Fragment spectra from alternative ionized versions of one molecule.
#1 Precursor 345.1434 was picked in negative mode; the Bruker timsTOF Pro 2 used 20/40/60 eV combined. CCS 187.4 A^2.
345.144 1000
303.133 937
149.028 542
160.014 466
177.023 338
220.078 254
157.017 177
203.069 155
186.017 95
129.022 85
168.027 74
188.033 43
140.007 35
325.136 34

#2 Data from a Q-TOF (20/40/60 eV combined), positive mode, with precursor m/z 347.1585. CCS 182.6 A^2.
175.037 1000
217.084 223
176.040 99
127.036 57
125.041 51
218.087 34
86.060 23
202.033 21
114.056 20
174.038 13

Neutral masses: 346.1507 from 345.1434 as [M-H]-, 346.1512 from 347.1585 as [M+H]+.
FORMULA	C16H21F3N2O3
FRAGMENTS	from the [M-H]- precursor, 303.133 C14H18F3N2O2-, 220.078 C12H11FNO2-, 203.069 C10H10F3O-, 186.017 C8H3F3NO-, 160.014 C7H3F3O-
NAME	2-acetamido-N-{[4-(propan-2-yloxy)-2-(trifluoromethyl)phenyl]methyl}propanamide
SMILES	c1(CNC(=O)C(C)NC(C)=O)ccc(OC(C)C)cc1C(F)(F)F
